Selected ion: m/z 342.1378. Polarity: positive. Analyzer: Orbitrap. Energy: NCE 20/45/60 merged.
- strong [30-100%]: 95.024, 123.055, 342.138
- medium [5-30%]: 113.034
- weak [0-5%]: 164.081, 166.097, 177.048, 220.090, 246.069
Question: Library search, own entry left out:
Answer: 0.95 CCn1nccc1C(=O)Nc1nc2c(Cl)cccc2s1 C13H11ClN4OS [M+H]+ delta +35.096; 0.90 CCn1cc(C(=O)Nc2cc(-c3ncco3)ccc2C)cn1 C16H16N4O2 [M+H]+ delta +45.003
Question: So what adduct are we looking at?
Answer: [M+H]+
Question: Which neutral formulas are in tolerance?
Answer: C17H19N5OS (-1.5 ppm), C19H20ClN3O (+3.0 ppm), C12H22F2N3O4P (-3.2 ppm), C13H22ClF2N3O3 (-3.7 ppm), C14H20FN5O2S (-4.8 ppm); 25 CHNOPSFCl formulas within 5 ppm
Question: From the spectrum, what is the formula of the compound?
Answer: C17H19N5OS
Question: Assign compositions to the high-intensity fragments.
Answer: 123.055 C6H7N2O+, 95.024 C4H3N2O+
Question: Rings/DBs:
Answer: 11
Question: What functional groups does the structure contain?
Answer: amide, benzene ring, piperazine, pyrazole, thiazole
Question: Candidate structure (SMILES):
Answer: c1cccc2nc(N3CCN(C(=O)c4ccnn4CC)CC3)sc12
